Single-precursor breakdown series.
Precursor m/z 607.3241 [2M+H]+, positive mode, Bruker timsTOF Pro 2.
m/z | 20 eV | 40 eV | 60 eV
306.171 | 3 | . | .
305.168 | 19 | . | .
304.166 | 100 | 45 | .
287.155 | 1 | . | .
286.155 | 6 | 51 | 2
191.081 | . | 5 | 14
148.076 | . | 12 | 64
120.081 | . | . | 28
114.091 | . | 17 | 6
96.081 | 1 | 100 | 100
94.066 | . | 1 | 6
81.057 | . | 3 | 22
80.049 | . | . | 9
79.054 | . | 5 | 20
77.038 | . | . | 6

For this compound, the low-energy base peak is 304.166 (C16H22N3O3+) and the high-energy base peak is 96.081 (C6H10N+).
1. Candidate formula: C16H21N3O3
2. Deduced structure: CNC(=O)c1ccc(CNC(=O)N2CC(O)(C3CC3)C2)cc1
